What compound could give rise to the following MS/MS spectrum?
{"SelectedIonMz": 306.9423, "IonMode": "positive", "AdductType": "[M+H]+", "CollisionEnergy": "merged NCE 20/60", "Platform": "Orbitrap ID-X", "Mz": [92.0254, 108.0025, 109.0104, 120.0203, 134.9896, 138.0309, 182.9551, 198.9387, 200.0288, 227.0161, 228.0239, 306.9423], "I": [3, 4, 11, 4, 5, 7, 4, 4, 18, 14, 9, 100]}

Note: [M+H]+ assumed; M = 306.9423 - 1.0073 = 305.9350 Da.
The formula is C13H7BrO2S (0.0 ppm, RDBE 10).
Given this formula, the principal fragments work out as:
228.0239 C13H8O2S+, loss of a bromine radical (Br)
227.0161 C13H7O2S+, loss of hydrogen bromide (BrH)
200.0288 C12H8OS+, loss of CBrO
Which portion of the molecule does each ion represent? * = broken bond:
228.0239 *c1ccc2oc(-c3cccs3)cc(=O)c2c1
227.0161 *c1ccc2oc(-c3cccs3)cc(=O)c2c1
Output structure O=c1cc(-c2cccs2)oc2ccc(Br)cc12, formula C13H7BrO2S.
Assign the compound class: Organoheterocyclic compounds > Benzopyrans > 1-benzopyrans
